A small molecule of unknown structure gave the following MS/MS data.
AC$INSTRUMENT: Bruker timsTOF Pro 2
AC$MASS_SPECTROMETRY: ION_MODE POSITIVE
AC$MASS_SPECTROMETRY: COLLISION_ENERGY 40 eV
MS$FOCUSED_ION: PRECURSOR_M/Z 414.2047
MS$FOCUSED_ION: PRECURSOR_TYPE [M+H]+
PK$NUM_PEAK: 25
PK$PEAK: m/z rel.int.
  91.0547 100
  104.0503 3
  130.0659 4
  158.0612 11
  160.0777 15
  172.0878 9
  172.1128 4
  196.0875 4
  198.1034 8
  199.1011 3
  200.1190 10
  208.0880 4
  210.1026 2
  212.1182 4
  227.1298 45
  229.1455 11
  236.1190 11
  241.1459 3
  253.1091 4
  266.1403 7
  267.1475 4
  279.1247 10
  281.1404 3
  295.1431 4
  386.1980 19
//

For [M+H]+ the neutral molecule weighs 414.2047 - 1.0073 = 413.1974.
There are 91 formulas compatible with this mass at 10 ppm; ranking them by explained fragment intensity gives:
C20H24FN7O2 -0.3 ppm, 100%
C21H28N5O2P -1.5 ppm, 100%
C22H28ClN5O -2.0 ppm, 100%
C23H23N7O +2.5 ppm, 100%
C15H27N9O3S +4.0 ppm, 97%
Coverage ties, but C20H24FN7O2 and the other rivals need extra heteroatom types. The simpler C23H23N7O is right (+2.5 ppm; RDBE 16).
Product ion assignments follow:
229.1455 C13H17N4+, loss of C10H7N3O
227.1298 C13H15N4+, loss of C10H9N3O
200.1190 C12H14N3+, loss of C11H10N4O
172.0878 C10H10N3+, loss of C13H14N4O
91.0547 C7H7+, loss of C16H17N7O; benzyl/tropylium
Rough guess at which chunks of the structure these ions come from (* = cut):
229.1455 *N1CCCC(c2n[nH]c(-c3ccccc3)n2)C1
227.1298 *N1CCCC(c2n[nH]c(-c3ccccc3)n2)C1
91.0547 *Cc1ccccc1
Best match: 1-(1-benzyl-1H-1,2,3-triazole-4-carbonyl)-3-(5-phenyl-1H-1,2,4-triazol-3-yl)piperidine (C23H23N7O), SMILES O=C(c1cn(Cc2ccccc2)nn1)N1CCCC(c2n[nH]c(-c3ccccc3)n2)C1
